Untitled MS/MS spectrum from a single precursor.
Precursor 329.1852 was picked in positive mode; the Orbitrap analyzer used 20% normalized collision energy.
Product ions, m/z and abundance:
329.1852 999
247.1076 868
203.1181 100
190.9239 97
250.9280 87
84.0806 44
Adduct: [M+H]+. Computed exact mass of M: 328.1787. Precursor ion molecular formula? C19H25N2O3+. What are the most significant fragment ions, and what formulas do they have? 247.1076 C13H15N2O3+; 203.1181 C12H15N2O+; 84.0806 C5H10N+. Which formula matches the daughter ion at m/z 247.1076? C13H15N2O3+. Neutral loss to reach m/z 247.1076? C6H10. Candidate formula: C19H24N2O3. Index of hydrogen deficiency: 9. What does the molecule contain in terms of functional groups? amide; imide; benzene ring. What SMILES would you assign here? CC(C)CN1C(=O)c2ccc(C(=O)NC3CCCCC3)cc2C1=O.
